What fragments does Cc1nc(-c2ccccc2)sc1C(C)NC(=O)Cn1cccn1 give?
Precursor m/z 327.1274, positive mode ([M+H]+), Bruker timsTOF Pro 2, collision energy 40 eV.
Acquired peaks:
(202.0693,100),(176.0540,8),(104.0502,2),(99.0269,15),(81.0453,3)
